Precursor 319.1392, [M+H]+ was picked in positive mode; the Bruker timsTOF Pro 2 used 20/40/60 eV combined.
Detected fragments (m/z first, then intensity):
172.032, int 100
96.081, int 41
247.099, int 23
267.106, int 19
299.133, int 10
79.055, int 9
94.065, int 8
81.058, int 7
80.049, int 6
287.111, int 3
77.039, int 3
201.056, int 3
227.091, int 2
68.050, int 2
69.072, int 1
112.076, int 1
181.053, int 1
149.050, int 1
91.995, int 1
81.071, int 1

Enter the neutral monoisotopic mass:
318.1304
Which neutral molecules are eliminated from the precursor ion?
FH (hydrogen fluoride) to 299.133; CH4O (methanol) to 287.111
Molecular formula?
C13H17F3N4O2
Inferred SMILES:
COCC1=CCN(C(=O)Nc2cn(C)nc2C(F)(F)F)CC1
